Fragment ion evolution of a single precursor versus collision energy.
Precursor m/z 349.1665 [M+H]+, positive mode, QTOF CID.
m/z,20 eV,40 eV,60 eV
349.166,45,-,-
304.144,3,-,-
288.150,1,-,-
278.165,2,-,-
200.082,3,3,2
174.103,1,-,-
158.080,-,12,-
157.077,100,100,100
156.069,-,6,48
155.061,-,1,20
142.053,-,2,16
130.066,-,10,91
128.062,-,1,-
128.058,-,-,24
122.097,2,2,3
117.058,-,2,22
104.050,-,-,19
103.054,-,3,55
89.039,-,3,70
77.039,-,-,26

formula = C20H20N4O2
smiles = CCc1cccc(NC(=O)C(=O)NCc2cccc(-n3cccn3)c2)c1
